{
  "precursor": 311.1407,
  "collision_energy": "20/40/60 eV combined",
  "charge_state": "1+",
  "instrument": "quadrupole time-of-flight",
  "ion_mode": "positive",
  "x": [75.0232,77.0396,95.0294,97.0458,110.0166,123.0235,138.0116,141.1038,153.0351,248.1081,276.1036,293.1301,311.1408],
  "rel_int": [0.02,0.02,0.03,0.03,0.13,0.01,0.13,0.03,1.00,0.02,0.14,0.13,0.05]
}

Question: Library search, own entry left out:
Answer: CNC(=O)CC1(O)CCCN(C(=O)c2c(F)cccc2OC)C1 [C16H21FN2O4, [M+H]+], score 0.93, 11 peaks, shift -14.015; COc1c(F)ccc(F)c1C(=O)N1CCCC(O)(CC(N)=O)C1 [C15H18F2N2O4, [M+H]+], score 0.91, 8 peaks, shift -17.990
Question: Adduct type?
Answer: [M+H]+
Question: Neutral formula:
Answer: C15H19FN2O4
Question: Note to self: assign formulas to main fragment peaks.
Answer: 293.1301 C15H18FN2O3+, 276.1036 C15H15FNO3+, 153.0351 C8H6FO2+, 138.0116 C7H3FO2+, 110.0166 C6H3FO+, 97.0458 C6H6F+
Question: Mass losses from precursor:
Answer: H2O (water) to 293.1301
Question: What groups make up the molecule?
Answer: amide, alcohol, methoxy, benzene ring, piperidine, aryl fluoride
Question: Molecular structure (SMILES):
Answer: c1cc(F)c(C(=O)N2CCCC(O)(CC(N)=O)C2)c(OC)c1
